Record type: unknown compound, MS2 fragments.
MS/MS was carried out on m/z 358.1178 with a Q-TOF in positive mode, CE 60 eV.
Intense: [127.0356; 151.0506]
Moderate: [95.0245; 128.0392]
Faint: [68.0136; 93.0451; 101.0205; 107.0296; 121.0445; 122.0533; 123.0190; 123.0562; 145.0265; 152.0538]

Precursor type [M+H]+; M(neutral) = 358.1178 - 1.0073 = 357.1105 Da.
Mass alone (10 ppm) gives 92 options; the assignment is C16H15F4N3O2, error +1.4 ppm, RDBE 9.
Product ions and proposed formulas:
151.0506 C7H7N2O2+, loss of C9H9F4N
95.0245 C4H3N2O+, loss of C12H13F4NO
93.0451 C5H5N2+, loss of C11H11F4NO2
Product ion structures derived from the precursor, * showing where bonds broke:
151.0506 *C(=O)c1cc2n(n1)CCCO2
Hence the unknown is O=C(NC(CC(F)(F)F)c1ccc(F)cc1)c1cc2n(n1)CCCO2, corresponding to C16H15F4N3O2.
